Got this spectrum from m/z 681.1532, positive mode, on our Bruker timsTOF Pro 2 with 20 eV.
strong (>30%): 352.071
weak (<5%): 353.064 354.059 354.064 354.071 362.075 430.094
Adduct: [2M+Na]+
Formula: C14H14F3N3OS
Precursor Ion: C28H28F6N6NaO2S2+
